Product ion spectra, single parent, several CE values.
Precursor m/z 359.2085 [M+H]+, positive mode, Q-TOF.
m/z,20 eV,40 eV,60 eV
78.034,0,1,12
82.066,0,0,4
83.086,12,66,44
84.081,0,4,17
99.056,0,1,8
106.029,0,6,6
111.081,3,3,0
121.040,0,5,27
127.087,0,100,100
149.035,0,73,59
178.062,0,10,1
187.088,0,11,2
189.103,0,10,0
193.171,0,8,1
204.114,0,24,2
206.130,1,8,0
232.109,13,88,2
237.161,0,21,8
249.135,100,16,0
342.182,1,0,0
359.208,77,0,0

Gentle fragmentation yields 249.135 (C12H17N4O2+) as the main ion, while stronger fragmentation makes 127.087 (C6H11N2O+) the main ion.
Question: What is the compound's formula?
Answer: C19H26N4O3
Question: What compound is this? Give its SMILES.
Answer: NC(=O)c1ccc(C(=O)N2CCC(NC(=O)C3CCCCC3)CC2)cn1
